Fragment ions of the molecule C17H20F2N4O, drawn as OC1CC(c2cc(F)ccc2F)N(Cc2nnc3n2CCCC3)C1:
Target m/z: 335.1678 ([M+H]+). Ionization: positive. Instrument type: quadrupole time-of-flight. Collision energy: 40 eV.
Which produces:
124.0875/50
127.0360/80 <C7H5F2+>
141.0517/7 <C8H7F2+>
165.0514/11 <C10H7F2+>
167.0671/67 <C10H9F2+>
182.0782/14 <C10H10F2N+>
194.0780/48 <C11H10F2N+>
212.0886/100 <C11H12F2NO+>
